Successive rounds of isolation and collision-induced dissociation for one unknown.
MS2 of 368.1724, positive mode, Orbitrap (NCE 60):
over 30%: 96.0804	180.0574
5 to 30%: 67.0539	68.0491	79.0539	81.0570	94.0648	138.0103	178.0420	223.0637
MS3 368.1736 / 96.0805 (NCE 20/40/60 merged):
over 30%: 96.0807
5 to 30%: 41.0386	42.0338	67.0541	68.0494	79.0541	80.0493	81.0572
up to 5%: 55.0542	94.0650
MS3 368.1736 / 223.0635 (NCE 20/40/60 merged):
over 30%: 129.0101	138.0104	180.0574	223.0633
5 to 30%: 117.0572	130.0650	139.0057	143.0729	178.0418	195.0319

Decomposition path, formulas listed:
C18H27ClN3O3+, minus C12H17ClN2O3 gives C6H10N+
C18H27ClN3O3+, minus C7H15NO2 gives C11H12ClN2O+
Adduct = [M+H]+
Formula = C18H26ClN3O3
Smiles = COCC1(O)CCN(C(=O)NC2CCN(c3cccc(Cl)c3)C2)CC1
Name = N-[1-(3-chlorophenyl)pyrrolidin-3-yl]-4-hydroxy-4-(methoxymethyl)piperidine-1-carboxamide
